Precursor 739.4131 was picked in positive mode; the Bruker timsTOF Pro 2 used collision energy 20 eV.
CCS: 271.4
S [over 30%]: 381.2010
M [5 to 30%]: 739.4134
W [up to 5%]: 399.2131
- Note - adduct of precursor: [2M+Na]+
- What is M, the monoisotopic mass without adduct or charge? 358.2117
- Chemical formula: C18H26N6O2
- Major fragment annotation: 381.2010 C18H26N6NaO2+
